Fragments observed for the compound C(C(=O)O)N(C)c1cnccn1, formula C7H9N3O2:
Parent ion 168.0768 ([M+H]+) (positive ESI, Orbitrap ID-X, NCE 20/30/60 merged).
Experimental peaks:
**small peaks (<5%)** 123.079 [C6H9N3+], 97.039, 56.049 [C3H6N+], 52.018 [C3H2N+]
**mid-size peaks (5-30%)** 122.071 [C6H8N3+], 109.063 [C5H7N3+], 108.055 [C5H6N3+], 94.052, 83.060, 82.052, 80.037 [C4H4N2+], 68.049, 54.034 [C3H4N+], 44.049 [C2H6N+], 42.034 [C2H4N+]
**big peaks (>30%)** 168.077 [C7H10N3O2+], 124.087 [C6H10N3+], 95.060, 81.044 [C4H5N2+]
